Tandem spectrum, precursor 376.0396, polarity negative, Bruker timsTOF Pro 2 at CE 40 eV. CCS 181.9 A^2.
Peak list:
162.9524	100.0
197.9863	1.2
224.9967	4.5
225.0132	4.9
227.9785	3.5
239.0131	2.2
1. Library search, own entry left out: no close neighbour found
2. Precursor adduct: [M+HCOO]-
3. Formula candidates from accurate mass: C12H12Cl2FN5O (+3.3 ppm), C7H12ClF2N7O2S (-4.8 ppm), C11H11F5NO3P (+5.2 ppm), C10H5F4N7O2 (-8.1 ppm), C7H14F4NO7P (-9.1 ppm); 91 CHNOPSFCl formulas within 10 ppm
4. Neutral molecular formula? C12H12Cl2FN5O
5. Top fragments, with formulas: 162.9524 C6H2Cl2F-
6. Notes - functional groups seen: urea, benzene ring, aryl fluoride, aryl chloride
7. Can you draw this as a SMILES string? CNC(=O)NCc1cn(Cc2cc(Cl)cc(Cl)c2F)nn1
